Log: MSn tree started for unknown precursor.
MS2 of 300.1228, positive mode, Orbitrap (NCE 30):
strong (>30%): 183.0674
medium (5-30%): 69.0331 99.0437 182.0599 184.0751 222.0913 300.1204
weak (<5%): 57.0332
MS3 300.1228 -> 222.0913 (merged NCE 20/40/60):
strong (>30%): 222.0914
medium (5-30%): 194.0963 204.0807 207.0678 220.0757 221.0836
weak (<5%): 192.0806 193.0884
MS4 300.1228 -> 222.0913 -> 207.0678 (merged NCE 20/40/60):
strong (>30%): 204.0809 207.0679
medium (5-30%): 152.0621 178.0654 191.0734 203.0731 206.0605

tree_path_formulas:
C17H18NO4+ -(C2H6O3)-> C15H12NO+ -(CH3)-> C14H9NO+
Q: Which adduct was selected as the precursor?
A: [M+H]+
Q: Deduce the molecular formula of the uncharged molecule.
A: C17H17NO4
Q: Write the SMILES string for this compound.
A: OC1COCC(N2c3ccccc3Oc3ccccc32)C1O
